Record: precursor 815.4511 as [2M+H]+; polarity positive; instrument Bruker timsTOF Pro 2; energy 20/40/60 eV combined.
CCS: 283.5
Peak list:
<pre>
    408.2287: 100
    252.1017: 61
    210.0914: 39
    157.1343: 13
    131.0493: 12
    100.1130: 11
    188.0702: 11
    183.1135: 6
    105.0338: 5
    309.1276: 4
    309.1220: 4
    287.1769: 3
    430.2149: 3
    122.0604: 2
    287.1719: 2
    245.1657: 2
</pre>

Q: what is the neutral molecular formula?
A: C24H29N3O3
Q: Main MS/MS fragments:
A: 408.2287 C24H30N3O3+, 252.1017 C16H14NO2+, 210.0914 C14H12NO+
Q: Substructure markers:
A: 105.0338 = benzoyl
Q: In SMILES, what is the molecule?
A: c1ccccc1C(=O)NC(CC(=O)NCC(=O)NC1CCCCC1)c1ccccc1
